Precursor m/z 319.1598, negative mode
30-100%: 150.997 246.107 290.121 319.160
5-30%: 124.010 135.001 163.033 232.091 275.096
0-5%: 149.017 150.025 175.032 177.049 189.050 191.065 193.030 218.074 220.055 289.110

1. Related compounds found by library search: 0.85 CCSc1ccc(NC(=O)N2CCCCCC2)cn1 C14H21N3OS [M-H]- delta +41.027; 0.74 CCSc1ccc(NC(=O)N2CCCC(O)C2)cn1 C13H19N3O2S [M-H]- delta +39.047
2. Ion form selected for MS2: [M-H]-
3. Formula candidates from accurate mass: C16H24N4OS (0.0 ppm), C15H26ClFN2O2 (+1.2 ppm), C21H21FN2 (-5.6 ppm); 26 CHNOPSFCl formulas within 10 ppm
4. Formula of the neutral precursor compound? C16H24N4OS
5. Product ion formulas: 290.121 C14H18N4OS-, 246.107 C13H16N3S-, 150.997 C6H3N2OS-
6. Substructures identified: tertiary amine; urea; thioether; pyridine; pyrrolidine
7. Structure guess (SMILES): CCSc1ccc(NC(=O)N2CCC3CCC(C2)N3C)cn1
8. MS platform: Bruker timsTOF Pro 2
9. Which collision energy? 20/40/60 eV combined
10. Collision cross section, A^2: 183.8
